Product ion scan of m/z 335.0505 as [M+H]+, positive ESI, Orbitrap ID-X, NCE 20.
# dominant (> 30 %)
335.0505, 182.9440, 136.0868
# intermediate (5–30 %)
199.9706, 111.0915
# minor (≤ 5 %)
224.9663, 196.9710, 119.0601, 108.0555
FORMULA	C14H15BrN4O
FRAGMENTS	199.9706 C7H7BrNO+; 182.9440 C7H4BrO+; 136.0868 C7H10N3+; 111.0915 C6H11N2+
SMILES	CCn1ncc(C=NNC(=O)c2cccc(Br)c2)c1C
NAME	3-bromo-N'-[(1-ethyl-5-methyl-1H-pyrazol-4-yl)methylene]benzohydrazide
